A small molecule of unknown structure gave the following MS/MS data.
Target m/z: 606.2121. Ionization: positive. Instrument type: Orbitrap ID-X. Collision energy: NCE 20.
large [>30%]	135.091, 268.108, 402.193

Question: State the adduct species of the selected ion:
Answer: [M+H]+
Question: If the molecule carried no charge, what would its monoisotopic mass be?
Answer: 605.2050
Question: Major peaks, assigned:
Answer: 268.108 C15H14N3O2+; 135.091 C8H11N2+
Question: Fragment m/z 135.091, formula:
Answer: C8H11N2+
Question: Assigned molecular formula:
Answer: C32H27F4N5O3
Question: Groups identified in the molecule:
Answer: amide; benzene ring; pyridine; pyrimidine; trifluoromethyl; aryl fluoride
Question: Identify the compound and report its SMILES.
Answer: c1cc(CC(=O)N(Cc2cccnc2)C(C)c2nc3ncccc3c(=O)n2-c2ccc(OCC)cc2)cc(C(F)(F)F)c1F
